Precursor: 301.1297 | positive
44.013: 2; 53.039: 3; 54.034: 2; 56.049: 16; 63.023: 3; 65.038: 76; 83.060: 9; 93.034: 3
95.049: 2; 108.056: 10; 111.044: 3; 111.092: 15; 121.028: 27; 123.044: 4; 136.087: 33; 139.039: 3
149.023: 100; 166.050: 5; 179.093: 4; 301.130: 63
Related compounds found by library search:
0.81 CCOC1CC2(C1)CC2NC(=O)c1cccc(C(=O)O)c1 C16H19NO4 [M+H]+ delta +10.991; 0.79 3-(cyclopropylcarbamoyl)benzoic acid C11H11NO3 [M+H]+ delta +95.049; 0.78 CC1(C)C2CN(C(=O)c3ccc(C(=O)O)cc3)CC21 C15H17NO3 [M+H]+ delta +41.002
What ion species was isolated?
[M+H]+
Give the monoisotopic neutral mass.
300.1222
Which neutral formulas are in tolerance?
C15H16N4O3 (+0.6 ppm), C12H25FO3S2 (-1.6 ppm), C10H19F3N4OS (-2.5 ppm), C10H16F4N4O2 (+4.9 ppm); 18 CHNOPSFCl formulas within 5 ppm
Based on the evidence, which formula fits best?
C15H16N4O3
What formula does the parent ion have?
C15H17N4O3+
Inferred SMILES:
CCn1cc(C=NNC(=O)c2ccc3c(c2)OCO3)c(C)n1
Instrument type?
Orbitrap ID-X, MSn scans merged into one pseudo-MS2
CE:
NCE 20/30/40/60 merged
